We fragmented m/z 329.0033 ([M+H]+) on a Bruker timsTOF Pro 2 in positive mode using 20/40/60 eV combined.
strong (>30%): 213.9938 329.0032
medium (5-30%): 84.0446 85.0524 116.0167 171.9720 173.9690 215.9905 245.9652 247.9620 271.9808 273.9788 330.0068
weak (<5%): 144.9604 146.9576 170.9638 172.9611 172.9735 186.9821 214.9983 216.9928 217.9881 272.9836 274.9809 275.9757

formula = C12H10Cl2N4OS
smiles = O=C1NCCC1Sc1n[nH]c(-c2cc(Cl)cc(Cl)c2)n1
